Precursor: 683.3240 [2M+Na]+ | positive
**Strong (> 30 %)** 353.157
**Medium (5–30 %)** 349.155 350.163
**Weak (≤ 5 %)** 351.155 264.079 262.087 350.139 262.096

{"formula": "C15H21F3N4O", "smiles": "CC(C)Cn1ccc(C(=O)NCC23CNCC2(C(F)(F)F)C3)n1", "instrument": "Bruker timsTOF Pro 2", "collision_energy": "20/40/60 eV combined", "ccs": "258.9"}
